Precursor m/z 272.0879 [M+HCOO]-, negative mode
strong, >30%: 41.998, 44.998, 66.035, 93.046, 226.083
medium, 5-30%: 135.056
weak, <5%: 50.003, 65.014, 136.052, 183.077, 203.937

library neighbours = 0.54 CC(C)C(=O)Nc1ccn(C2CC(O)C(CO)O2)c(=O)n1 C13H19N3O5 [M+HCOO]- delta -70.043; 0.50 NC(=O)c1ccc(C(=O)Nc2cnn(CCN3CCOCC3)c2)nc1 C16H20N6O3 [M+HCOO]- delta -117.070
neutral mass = 227.0906
formula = C9H13N3O4
precursor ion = C10H14N3O6-
diagnostic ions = 41.998 = cyanate
class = Pyrimidine nucleosides / Pyrimidine 2-deoxyribonucleosides
smiles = Nc1ccn(C2CC(O)C(CO)O2)c(=O)n1
instrument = Orbitrap ID-X, MSn scans merged into one pseudo-MS2
collision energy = NCE 15/20/40/60 merged
